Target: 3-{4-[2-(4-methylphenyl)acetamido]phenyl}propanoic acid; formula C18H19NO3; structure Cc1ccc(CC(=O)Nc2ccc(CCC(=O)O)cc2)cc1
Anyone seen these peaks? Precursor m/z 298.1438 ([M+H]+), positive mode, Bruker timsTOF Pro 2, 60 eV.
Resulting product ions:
BEGIN PEAKS
77.0392,229 C6H5+
79.0550,170 C6H7+
103.0546,134 C8H7+
105.0703,609 C8H9+
106.0660,999 C7H8N+
120.0807,20 C8H10N+
END PEAKS
